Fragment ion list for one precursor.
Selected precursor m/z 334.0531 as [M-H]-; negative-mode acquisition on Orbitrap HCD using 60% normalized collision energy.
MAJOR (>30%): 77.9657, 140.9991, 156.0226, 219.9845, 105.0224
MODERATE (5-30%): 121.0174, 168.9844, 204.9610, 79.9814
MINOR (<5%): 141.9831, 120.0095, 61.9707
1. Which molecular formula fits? C13H18ClNO5S
2. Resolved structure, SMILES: COc1ccc(Cl)c(S(=O)(=O)NCC(C(=O)O)C(C)C)c1
3. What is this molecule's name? 2-[(2-chloro-5-methoxybenzenesulfonamido)methyl]-3-methylbutanoic acid
